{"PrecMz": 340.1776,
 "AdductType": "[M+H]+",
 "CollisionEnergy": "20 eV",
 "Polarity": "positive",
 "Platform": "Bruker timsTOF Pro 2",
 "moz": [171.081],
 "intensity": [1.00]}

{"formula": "C18H21N5O2", "groups": "methoxy, benzene ring", "smiles": "c1(Cn2nnnc2N2CCCOCC2)ccc2cc(OC)ccc2c1"}
